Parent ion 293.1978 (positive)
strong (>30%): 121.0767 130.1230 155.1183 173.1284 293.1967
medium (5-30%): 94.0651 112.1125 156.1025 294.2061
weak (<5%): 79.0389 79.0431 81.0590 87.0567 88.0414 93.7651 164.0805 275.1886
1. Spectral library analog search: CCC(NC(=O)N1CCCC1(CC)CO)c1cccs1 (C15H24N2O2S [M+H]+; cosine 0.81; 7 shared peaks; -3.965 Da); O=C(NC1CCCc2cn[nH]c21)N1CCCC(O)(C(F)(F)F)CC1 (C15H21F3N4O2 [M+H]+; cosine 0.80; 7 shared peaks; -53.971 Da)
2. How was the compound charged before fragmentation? [M+H]+
3. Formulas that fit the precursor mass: C15H24N4O2 (+2.0 ppm), C10H25ClN8 (+5.0 ppm), C8H21FN10O (+7.3 ppm), C12H28N4O2S (-9.5 ppm); 10 CHNOPSFCl formulas within 10 ppm
4. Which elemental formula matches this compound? C15H24N4O2
5. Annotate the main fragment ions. 173.1284 C8H17N2O2+, 155.1183 C8H15N2O+, 121.0767 C7H9N2+
6. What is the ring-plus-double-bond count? 6
7. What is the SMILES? CN(CC1CCCC1O)C(=O)NC1CCCc2cn[nH]c21
8. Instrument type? Bruker timsTOF Pro 2
9. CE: stepped 20/40/60 eV
10. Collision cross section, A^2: 168.1
